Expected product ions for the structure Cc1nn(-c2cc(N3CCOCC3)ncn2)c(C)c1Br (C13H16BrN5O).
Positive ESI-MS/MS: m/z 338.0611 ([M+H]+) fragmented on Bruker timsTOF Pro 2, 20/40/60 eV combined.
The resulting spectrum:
DOMINANT (>30%): [338.062 [C13H17BrN5O+]]
INTERMEDIATE (5-30%): [137.071 / 202.114 / 214.109 [C11H12N5+] / 228.125 [C12H14N5+] / 258.136 [C13H16N5O+]]
MINOR (<5%): [93.045 [C5H5N2+] / 133.064 / 174.091 / 174.987 [C5H8BrN2+] / 187.101 / 201.113 / 294.036 [C11H13BrN5+]]
CCS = 170.1
